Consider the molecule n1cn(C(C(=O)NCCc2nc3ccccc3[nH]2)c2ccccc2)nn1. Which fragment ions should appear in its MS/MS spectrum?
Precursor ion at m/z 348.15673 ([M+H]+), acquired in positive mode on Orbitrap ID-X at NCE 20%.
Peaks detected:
145.07602 (100), 172.08699 (67), 106.06510 (38), 149.07098 (15), 176.08206 (7), 278.12894 (6), 250.13380 (5), 133.07608 (4), 348.15820 (3), 303.12390 (2)
